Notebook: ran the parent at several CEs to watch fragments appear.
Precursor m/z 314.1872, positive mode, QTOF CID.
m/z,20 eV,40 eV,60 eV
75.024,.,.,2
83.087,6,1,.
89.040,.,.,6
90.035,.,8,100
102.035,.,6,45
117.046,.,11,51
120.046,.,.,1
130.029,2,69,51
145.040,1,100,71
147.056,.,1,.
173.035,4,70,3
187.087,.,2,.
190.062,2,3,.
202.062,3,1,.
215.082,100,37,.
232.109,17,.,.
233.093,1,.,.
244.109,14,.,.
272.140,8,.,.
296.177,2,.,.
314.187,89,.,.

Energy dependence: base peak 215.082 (C12H11N2O2+) at low CE -> 90.035 (C6H4N+) at high CE.
What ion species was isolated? [M+H]+. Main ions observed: 244.109 C13H14N3O2+; 232.109 C12H14N3O2+; 215.082 C12H11N2O2+; 173.035 C9H5N2O2+; 145.040 C8H5N2O+; 130.029 C8H4NO+; 117.046 C7H5N2+; 90.035 C6H4N+. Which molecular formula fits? C18H23N3O2. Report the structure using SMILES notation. CC(C)n1nc(C(=O)N2CCCC2(C)C)c2ccccc2c1=O.
